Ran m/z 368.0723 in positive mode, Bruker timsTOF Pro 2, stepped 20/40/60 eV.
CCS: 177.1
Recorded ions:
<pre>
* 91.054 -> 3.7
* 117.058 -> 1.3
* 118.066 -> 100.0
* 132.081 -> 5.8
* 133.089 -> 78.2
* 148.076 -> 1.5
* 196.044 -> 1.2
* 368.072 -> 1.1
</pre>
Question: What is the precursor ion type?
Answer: [M+H]+
Question: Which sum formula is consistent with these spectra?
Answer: C17H18ClNO4S
Question: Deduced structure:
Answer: COc1cc(S(=O)(=O)N2c3ccccc3CC2C)c(OC)cc1Cl
